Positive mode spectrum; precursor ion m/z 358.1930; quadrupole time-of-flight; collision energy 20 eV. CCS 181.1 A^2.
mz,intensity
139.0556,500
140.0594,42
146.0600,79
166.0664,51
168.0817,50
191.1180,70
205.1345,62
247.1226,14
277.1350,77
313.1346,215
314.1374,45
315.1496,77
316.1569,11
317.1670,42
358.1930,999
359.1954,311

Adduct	[M+H]+
Formula	C20H24FN3O2
Smiles	CCN1C(=O)CC(CNCc2cccc(OC)c2F)C1c1cccnc1
Name	(4S,5R)-1-ethyl-4-({[(2-fluoro-3-methoxyphenyl)methyl]amino}methyl)-5-(pyridin-3-yl)pyrrolidin-2-one
